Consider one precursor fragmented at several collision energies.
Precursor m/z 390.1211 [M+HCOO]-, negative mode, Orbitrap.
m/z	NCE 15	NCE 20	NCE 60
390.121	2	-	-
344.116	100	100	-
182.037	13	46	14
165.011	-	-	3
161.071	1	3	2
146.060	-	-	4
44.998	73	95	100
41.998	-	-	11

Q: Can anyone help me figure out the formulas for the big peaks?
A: 344.116 C18H19ClN3O2-, 41.998 CNO-
Q: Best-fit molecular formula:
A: C18H20ClN3O2
Q: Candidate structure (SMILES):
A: Cn1nc2c(cc1=O)CC(NC(=O)CCc1cccc(Cl)c1)CC2
